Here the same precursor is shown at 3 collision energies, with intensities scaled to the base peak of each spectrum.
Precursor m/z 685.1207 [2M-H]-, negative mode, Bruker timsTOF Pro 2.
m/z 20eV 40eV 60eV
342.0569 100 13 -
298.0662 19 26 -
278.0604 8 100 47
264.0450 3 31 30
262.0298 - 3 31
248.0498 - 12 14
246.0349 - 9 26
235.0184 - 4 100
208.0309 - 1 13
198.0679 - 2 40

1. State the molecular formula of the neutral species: C13H14FN3O5S
2. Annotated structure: COc1cc(NS(=O)(=O)c2cc(C)cc(C(=O)O)c2F)nn1C
